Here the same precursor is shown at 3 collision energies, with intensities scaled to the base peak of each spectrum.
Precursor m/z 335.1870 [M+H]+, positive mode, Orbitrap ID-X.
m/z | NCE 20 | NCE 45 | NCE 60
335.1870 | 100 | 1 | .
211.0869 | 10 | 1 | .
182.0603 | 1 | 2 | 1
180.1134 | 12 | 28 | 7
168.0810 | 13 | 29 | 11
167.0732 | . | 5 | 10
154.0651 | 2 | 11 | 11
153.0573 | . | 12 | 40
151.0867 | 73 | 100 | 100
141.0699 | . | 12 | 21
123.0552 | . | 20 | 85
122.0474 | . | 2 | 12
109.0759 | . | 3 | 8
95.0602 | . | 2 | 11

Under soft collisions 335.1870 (C20H23N4O+) leads; under hard collisions 151.0867 (C8H11N2O+) leads.
{"fragments": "180.1134 C9H14N3O+, 168.0810 C12H10N+, 154.0651 C11H8N+, 153.0573 C11H7N+, 151.0867 C8H11N2O+, 141.0699 C11H9+, 123.0552 C6H7N2O+, 122.0474 C6H6N2O+", "formula": "C20H22N4O", "smiles": "O=C(c1c(C)nn(CC)c1C)N1CC=C(c2ccc(C#N)cc2)CC1", "name": "4-[1-(1-ethyl-3,5-dimethyl-1H-pyrazole-4-carbonyl)-1,2,3,6-tetrahydropyridin-4-yl]benzonitrile"}
